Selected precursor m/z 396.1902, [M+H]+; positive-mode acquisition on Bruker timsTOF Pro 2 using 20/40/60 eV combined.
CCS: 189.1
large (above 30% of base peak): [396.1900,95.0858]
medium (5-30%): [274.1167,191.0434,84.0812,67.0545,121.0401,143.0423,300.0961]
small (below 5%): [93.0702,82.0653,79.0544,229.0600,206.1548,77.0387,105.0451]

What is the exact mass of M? 395.1821
Precursor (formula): C20H25F3N3O2+
Main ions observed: 274.1167 C12H15F3N3O+, 191.0434 C7H6F3N2O+, 95.0858 C7H11+, 84.0812 C5H10N+, 67.0545 C5H7+
Fragment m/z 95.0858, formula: C7H11+
Neutral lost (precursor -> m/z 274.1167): C8H10O
Do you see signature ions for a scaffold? 84.0812 = tetrahydropyridinium (piperidine type)
Empirical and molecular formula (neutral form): C20H24F3N3O2
What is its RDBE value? 9
Structural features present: amide, pyridine, piperidine, trifluoromethyl
Please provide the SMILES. C=CCC(CC=C)C(=O)N1CCC(N(C(=O)C(F)(F)F)c2cccnc2)CC1
